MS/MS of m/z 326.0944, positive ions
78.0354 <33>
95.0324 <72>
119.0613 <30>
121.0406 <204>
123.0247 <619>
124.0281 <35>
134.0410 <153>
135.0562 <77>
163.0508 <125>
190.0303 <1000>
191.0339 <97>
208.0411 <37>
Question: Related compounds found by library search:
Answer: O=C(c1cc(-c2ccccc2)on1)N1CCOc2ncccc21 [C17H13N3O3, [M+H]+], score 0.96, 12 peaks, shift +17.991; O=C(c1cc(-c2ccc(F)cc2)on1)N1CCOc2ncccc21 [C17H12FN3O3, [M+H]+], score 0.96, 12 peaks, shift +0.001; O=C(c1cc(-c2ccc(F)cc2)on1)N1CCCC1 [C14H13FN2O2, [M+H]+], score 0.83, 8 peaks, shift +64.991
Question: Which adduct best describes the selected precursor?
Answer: [M+H]+
Question: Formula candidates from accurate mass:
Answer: C19H16ClNO2 (+0.5 ppm), C17H12FN3O3 (+2.6 ppm), C13H11N9S (+4.0 ppm), C11H20ClF4NOS (-5.9 ppm); 67 CHNOPSFCl formulas within 10 ppm
Question: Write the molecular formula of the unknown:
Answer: C17H12FN3O3
Question: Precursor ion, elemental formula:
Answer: C17H13FN3O3+
Question: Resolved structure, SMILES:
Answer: O=C(c1cc(-c2ccccc2F)on1)N1CCOc2ncccc21
Question: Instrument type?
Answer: Bruker timsTOF Pro 2
Question: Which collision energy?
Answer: 40 eV
Question: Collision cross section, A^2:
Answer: 175.8
